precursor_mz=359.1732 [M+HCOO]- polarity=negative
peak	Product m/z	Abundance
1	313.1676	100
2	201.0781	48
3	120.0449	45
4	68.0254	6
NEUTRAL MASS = 314.1743
FORMULA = C17H22N4O2
PRECURSOR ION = C18H23N4O4-
FRAGMENTS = 313.1676 C17H21N4O2-; 201.0781 C10H9N4O-; 120.0449 C7H6NO-; 68.0254 C2H2N3-
SMILES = O=C(NCc1cn(C2CCCCCC2O)nn1)c1ccccc1
INSTRUMENT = Bruker timsTOF Pro 2
COLLISION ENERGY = stepped 20/40/60 eV
CCS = 188.7
